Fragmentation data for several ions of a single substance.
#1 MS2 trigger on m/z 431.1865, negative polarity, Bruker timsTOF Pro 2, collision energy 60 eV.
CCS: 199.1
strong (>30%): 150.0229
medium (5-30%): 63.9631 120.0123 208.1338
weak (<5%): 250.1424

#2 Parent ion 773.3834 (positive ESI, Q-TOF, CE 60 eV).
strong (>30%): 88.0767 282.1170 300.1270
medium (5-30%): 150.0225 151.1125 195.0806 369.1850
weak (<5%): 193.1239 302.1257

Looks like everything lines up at 386.1883 from 431.1865 as [M+HCOO]-; 386.1881 from 773.3834 as [2M+H]+ neutral.
Which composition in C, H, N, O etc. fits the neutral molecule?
C18H30N2O5S
Formula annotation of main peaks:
from the [2M+H]+ precursor, 300.1270 C14H22NO4S+, 282.1170 C14H20NO3S+, 151.1125 C10H15O+, 150.0225 C4H8NO3S+, 88.0767 C4H10NO+
Can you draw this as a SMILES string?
O=C(CC12CC3CC(CC(O)(C3)C1)C2)NCCS(=O)(=O)N1CCOCC1
